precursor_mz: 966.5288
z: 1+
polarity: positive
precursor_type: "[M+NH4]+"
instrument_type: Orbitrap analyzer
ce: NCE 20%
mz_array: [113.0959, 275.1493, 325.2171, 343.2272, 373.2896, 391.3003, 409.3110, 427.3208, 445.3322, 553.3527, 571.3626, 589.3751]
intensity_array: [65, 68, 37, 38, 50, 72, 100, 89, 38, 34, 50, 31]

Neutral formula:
C46H76O20
Compound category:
Lipids and lipid-like molecules > Steroids and steroid derivatives > Steroidal glycosides
Suggested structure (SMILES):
CC(C)=C(C)CC(O)C(C)C1CCC2C3C4OC4C4(O)CC(OC5OC(CO)C(OC6OC(CO)C(OC7OC(CO)C(O)C(O)C7O)C(O)C6O)C(O)C5O)CC(O)C4(C)C3CCC12C
